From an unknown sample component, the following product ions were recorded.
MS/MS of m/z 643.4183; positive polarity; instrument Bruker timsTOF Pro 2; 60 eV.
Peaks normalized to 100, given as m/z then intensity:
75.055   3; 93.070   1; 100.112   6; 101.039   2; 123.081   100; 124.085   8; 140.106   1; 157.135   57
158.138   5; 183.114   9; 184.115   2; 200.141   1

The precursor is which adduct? [2M+H]+. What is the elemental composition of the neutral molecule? C17H27N3O3. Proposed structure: Cc1cc(C(C)NC(=O)NCC(=O)NC2CCCCC2)c(C)o1.
